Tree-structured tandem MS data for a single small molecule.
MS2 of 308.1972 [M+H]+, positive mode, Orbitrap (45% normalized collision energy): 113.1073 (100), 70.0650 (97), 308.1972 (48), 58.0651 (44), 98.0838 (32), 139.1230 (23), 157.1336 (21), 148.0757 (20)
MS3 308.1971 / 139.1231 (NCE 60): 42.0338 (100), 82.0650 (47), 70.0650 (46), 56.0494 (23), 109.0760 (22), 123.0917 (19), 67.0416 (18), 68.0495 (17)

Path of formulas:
C16H26N3O3+, minus C8H11NO3 gives C8H15N2+
Question: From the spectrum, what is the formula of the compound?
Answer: C16H25N3O3
Question: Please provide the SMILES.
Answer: CC(=O)Nc1ccc(OCC(O)CN2CCN(C)CC2)cc1
